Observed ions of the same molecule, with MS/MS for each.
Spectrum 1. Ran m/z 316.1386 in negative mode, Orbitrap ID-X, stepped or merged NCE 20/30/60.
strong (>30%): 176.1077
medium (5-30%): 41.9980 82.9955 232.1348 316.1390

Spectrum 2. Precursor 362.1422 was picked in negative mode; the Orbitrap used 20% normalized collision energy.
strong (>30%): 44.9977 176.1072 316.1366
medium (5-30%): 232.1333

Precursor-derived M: 317.1459 from 316.1386 as [M-H]-; 317.1440 from 362.1422 as [M+HCOO]-.
1. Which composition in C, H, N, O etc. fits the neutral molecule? C18H23NO2S
2. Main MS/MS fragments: from the [M-H]- precursor, 232.1348 C14H18NO2-; 176.1077 C11H14NO-; 41.9980 CNO-
3. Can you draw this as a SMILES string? CC(C)(C)c1ccc(C(=O)NCCC(O)c2cccs2)cc1
